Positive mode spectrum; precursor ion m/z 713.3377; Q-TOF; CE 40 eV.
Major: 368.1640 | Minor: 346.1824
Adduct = [2M+Na]+
Formula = C20H24FNO3
Rdbe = 9
